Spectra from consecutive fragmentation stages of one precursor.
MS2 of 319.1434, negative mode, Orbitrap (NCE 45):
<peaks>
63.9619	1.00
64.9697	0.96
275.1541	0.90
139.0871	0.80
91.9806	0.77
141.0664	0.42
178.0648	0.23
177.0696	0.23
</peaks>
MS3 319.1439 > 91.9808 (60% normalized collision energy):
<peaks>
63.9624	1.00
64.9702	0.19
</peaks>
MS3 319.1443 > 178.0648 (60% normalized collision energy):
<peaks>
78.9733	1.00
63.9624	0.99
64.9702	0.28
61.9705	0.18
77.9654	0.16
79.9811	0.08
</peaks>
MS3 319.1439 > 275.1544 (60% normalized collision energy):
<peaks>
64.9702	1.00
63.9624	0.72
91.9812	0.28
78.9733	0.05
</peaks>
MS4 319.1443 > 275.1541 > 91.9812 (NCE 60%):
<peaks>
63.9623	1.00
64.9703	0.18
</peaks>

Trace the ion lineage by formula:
C12H23N4O4S- -(C11H21N3O2)-> CH2NO2S-
C12H23N4O4S- -(C7H11NO2)-> C5H12N3O2S-
C12H23N4O4S- -(CO2)-> C11H23N4O2S- -(C10H21N3)-> CH2NO2S-
Q: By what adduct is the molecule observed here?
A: [M-H]-
Q: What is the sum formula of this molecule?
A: C12H24N4O4S
Q: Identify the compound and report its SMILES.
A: CC(C(=O)O)N1CCN(S(=O)(=O)N2CCN(C)CC2)CC1
